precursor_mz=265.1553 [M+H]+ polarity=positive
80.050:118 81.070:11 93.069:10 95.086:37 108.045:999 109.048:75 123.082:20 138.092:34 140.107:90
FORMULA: C14H20N2O3
SMILES: Cn1cccc1C(=O)N1CCCCC1CCC(=O)O
INSTRUMENT: Bruker timsTOF Pro 2
COLLISION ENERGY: 40 eV
CCS: 156.8
